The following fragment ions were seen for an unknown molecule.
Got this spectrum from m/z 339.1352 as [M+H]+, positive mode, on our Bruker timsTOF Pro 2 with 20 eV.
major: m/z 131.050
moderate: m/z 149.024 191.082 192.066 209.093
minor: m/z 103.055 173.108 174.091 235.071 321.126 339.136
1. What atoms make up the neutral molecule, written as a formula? C19H18N2O4
2. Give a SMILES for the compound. O=C1CC(c2ccccc2)N(C(=O)c2ccc(C(=O)O)cc2)CCN1
